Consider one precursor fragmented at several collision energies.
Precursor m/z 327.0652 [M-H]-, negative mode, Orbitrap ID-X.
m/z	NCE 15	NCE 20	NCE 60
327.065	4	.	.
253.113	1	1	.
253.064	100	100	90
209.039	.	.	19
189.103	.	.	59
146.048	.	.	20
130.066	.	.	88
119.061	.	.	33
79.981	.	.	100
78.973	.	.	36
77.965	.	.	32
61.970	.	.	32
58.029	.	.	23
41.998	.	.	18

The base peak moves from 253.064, C11H13N2O3S-, at the lowest energy to 79.981, H2NO2S-, at the highest.
fragments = 253.064 C11H13N2O3S-; 209.039 C9H9N2O2S-; 130.066 C9H8N-; 79.981 H2NO2S-; 78.973 HNO2S-; 77.965 NO2S-; 61.970 NOS-; 58.029 C2H4NO-
formula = C13H16N2O6S
smiles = CC(=O)N1CCCc2cc(S(=O)(=O)NOCC(=O)O)ccc21
